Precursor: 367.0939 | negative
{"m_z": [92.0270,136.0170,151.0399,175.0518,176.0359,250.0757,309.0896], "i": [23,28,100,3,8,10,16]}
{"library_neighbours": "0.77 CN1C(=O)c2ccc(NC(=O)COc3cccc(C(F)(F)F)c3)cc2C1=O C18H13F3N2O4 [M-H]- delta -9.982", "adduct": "[M-H]-", "neutral_mass": "368.1008", "candidate_formulas": "C25H14F2O (-0.3 ppm), C19H16N2O6 (+0.9 ppm), C13H18F2N2O8 (-5.3 ppm), C15H26FO3PS2 (-9.0 ppm); 139 CHNOPSFCl formulas within 10 ppm", "formula": "C19H16N2O6", "precursor_ion": "C19H15N2O6-", "smiles": "COC(=O)c1ccc(OCC(=O)Nc2ccc3c(c2)C(=O)N(C)C3=O)cc1", "name": "methyl 4-{[(2-methyl-1,3-dioxo-2,3-dihydro-1H-isoindol-5-yl)carbamoyl]methoxy}benzoate", "instrument": "Bruker timsTOF Pro 2", "collision_energy": "40 eV", "ccs": "194.4"}
